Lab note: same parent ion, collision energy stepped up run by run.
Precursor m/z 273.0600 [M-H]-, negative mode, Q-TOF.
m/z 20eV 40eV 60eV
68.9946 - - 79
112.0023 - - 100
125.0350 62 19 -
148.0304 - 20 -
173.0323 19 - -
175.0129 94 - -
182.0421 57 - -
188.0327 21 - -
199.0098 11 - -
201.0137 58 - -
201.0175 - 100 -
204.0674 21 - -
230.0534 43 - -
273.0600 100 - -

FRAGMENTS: 230.0534 C9H7F3N3O-, 173.0323 C7H4F3N2-, 148.0304 C7H3FN3-, 125.0350 C5H5N2O2-, 68.9946 CF3-
FORMULA: C10H9F3N4O2
SMILES: C1(=O)CN(c2ccc(C(F)(F)F)nn2)CC(=O)N1C
